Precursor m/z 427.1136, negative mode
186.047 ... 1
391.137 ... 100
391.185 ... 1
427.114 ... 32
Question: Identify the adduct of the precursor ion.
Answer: [M+Cl]-
Question: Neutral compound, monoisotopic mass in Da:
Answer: 392.1449
Question: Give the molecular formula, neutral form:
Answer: C22H18F2N4O
Question: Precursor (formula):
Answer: C22H18ClF2N4O-
Question: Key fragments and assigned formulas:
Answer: 391.137 C22H17F2N4O-
Question: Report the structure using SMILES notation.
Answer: N#Cc1cnc2ccc(F)cc2c1N1CCC(C(=O)Nc2ccc(F)cc2)CC1
Question: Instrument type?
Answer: Orbitrap ID-X
Question: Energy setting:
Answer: NCE 15%
